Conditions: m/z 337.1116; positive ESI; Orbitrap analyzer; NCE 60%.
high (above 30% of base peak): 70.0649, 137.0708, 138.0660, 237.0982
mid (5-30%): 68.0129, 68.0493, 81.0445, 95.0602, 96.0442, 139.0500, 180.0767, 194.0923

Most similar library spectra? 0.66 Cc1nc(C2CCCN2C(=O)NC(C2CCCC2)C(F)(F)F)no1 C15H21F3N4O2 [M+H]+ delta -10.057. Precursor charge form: [M+H]+. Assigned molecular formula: C12H15F3N4O4. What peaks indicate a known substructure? 70.0649 = pyrrolinium (proline/pyrrolidine immonium). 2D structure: c1(N2CCC(NC(=O)OCC(F)(F)F)C2)cc(=O)n(C)c(=O)[nH]1.
